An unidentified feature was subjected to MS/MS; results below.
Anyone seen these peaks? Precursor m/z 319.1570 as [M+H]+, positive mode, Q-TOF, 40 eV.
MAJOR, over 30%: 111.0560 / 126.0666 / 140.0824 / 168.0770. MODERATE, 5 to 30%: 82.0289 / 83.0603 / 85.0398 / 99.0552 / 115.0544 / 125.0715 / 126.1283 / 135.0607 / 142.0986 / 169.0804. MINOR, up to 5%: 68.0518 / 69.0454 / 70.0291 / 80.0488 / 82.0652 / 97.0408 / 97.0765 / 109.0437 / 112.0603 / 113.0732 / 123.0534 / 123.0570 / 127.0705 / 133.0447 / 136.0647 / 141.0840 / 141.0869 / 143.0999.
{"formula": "C16H19FN4O2", "smiles": "O=C(NC1CC1c1ccc(F)cc1)N1CCN2C(=O)NCC2C1", "name": "N-[(1R,2S)-2-(4-fluorophenyl)cyclopropyl]-3-oxo-octahydroimidazo[1,5-a]pyrazine-7-carboxamide"}
